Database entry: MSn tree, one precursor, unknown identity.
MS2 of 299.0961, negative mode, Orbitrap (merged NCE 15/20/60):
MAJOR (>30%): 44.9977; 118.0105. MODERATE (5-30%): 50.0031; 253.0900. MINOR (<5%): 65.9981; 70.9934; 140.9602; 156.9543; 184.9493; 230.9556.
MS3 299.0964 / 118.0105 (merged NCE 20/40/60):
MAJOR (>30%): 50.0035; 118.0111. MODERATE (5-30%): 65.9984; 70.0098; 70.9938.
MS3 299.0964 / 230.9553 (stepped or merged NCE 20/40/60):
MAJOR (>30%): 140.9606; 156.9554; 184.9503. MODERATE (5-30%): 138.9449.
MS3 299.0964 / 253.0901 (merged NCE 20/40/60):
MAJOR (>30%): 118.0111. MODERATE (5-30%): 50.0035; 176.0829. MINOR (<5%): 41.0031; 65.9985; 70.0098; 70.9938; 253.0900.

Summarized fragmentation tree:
C12H13F2N4O3-, minus C8H11N3O2 gives C4H2F2NO-
C12H13F2N4O3-, minus CH2O2 gives C11H11F2N4O-
ADDUCT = [M+HCOO]-
FORMULA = C11H12F2N4O
SMILES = FC(F)c1cc(CNc2cc(CC)ncn2)no1
